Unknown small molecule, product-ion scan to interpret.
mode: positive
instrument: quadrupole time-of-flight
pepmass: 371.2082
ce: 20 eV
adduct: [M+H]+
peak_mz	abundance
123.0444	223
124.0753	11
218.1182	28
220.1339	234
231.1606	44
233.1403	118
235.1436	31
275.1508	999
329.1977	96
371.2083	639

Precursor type [M+H]+; M(neutral) = 371.2082 - 1.0073 = 370.2009 Da.
My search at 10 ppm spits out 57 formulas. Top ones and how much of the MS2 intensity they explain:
C13H26N10OS -0.7 ppm, 100%
C20H26N4O3 +1.2 ppm, 100%
C18H31N2O4P -3.3 ppm, 100%
Parsimony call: C20H26N4O3 (+1.2 ppm, RDBE 10) beats C13H26N10OS, which covers the fragments equally but needs more heteroatom kinds.
My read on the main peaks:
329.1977 C18H25N4O2+, loss of ketene (C2H2O)
275.1508 C14H19N4O2+, loss of C6H8O
235.1436 C13H19N2O2+, loss of C7H8N2O
233.1403 C12H17N4O+, loss of C8H10O2
231.1606 C13H19N4+, loss of C7H8O3
220.1339 C13H18NO2+, loss of C7H9N3O
123.0444 C7H7O2+, loss of C13H20N4O
Substructures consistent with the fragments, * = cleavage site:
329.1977 *N(Cc1cncnc1)C1CCCN(C(=O)c2oc(C)cc2C)CC1
275.1508 *C(=O)N1CCCC(N(Cc2cncnc2)C(C)=O)CC1
235.1436 *N(*)C1CCCN(C(=O)c2oc(C)cc2C)CC1
220.1339 *C1CCCN(C(=O)c2oc(C)cc2C)CC1
These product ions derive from CC(=O)N(Cc1cncnc1)C1CCCN(C(=O)c2oc(C)cc2C)CC1, molecular formula C20H26N4O3.
